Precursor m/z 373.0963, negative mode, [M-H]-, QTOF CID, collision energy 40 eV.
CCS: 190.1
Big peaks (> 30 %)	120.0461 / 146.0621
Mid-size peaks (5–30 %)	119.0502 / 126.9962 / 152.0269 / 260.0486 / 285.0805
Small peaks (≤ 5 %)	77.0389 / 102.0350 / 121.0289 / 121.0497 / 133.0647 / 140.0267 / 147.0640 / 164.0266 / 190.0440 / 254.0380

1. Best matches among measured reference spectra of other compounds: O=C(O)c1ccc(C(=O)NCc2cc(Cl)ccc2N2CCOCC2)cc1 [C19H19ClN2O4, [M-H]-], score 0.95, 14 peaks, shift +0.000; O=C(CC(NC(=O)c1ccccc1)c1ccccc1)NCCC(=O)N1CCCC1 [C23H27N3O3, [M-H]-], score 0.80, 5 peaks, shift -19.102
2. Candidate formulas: C19H19ClN2O4 (+0.6 ppm), C13H11F5N8 (+2.4 ppm), C17H24ClO5P (-3.8 ppm); 140 CHNOPSFCl formulas within 10 ppm
3. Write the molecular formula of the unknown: C19H19ClN2O4
4. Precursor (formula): C19H18ClN2O4-
5. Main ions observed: 260.0486 C14H11ClNO2-, 146.0621 C9H8NO-, 120.0461 C7H6NO-
6. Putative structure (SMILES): O=C(O)c1cccc(C(=O)NCc2cc(Cl)ccc2N2CCOCC2)c1
